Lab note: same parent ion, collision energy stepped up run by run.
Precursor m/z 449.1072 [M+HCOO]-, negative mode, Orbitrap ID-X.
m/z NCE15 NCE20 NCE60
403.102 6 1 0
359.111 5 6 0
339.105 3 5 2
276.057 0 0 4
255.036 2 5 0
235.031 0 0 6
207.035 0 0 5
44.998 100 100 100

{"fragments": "44.998 CHO2-", "formula": "C19H15F3N4O3", "name": "Tosufloxacin", "smiles": "NC1CCN(c2nc3c(cc2F)c(=O)c(C(=O)O)cn3-c2ccc(F)cc2F)C1"}
